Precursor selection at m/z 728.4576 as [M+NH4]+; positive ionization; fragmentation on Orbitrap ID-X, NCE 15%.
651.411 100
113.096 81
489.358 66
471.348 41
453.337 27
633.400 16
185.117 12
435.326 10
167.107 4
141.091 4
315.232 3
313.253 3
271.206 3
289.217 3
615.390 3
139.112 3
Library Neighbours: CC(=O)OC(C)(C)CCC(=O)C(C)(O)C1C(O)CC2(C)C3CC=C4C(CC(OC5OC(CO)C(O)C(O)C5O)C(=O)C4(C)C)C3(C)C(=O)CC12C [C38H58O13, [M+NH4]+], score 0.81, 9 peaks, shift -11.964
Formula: C38H62O12
Precursor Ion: C38H66NO12+
Fragments: 651.411 C36H59O10+, 633.400 C36H57O9+, 489.358 C30H49O5+, 471.348 C30H47O4+, 453.337 C30H45O3+, 435.326 C30H43O2+, 185.117 C10H17O3+, 113.096 C7H13O+
Smiles: CC(=O)OC1CC2(C)C3CC=C4C(CC(OC5OC(CO)C(O)C(O)C5O)C(O)C4(C)C)C3(C)CCC2(C)C1C(C)(O)C(=O)CCC(C)(C)O
